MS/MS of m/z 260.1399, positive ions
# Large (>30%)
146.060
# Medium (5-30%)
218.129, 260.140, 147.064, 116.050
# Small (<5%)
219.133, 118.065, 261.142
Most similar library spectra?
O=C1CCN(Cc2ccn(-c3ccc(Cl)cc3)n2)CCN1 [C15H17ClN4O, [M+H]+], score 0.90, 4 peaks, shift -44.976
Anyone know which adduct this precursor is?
[M+H]+
Formula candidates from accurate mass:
C14H17N3O2 (+2.1 ppm), C9H18ClN7 (+5.4 ppm), C8H19F2N3O4 (-6.7 ppm); 12 CHNOPSFCl formulas within 10 ppm
Which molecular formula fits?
C14H17N3O2
Elemental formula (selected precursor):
C14H18N3O2+
Structure, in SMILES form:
COc1ccc(C#N)cc1CN1CCNC(=O)CC1
What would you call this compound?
4-methoxy-3-[(5-oxo-1,4-diazepan-1-yl)methyl]benzonitrile
MS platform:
Bruker timsTOF Pro 2
CE:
20 eV
Collision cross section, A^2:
163.9
